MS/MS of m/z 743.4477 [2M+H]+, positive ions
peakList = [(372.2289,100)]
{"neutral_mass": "371.2209", "formula": "C21H29N3O3", "instrument": "Bruker timsTOF Pro 2", "collision_energy": "20 eV", "ccs": "275.8"}
